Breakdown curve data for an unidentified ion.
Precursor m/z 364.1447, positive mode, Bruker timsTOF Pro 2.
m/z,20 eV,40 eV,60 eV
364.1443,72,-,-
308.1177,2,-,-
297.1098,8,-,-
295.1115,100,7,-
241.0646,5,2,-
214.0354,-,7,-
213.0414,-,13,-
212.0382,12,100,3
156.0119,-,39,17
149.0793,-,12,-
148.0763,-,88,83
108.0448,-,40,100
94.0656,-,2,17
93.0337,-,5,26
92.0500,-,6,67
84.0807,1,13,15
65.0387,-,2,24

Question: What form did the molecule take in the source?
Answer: [M+H]+
Question: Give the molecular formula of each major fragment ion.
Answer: 295.1115 C14H19N2O3S+, 212.0382 C9H10NO3S+, 156.0119 C6H6NO2S+, 148.0763 C9H10NO+, 94.0656 C6H8N+, 92.0500 C6H6N+, 84.0807 C5H10N+, 65.0387 C5H5+
Question: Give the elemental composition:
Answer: C16H21N5O3S
Question: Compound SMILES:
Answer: CCC(=O)Nc1ccc(S(=O)(=O)N2CCCC(n3cncn3)C2)cc1
